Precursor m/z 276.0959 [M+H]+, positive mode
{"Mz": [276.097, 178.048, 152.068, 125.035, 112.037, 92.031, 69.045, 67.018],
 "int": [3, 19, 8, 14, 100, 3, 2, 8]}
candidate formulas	C11H12F3N3O2 (+1.7 ppm), C8H19ClFN3O2S (+5.7 ppm), C7H19FN3O3PS (+6.3 ppm); 24 CHNOPSFCl formulas within 10 ppm
formula	C11H12F3N3O2
fragments	178.048 C7H7F3NO+, 125.035 C5H5N2O2+, 112.037 C3H5F3N+
groups	urea; trifluoromethyl; alkyne
smiles	n1occ(NC(=O)N(CCC#C)CC(F)(F)F)c1C
instrument	Bruker timsTOF Pro 2
collision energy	20 eV
ccs	158.5
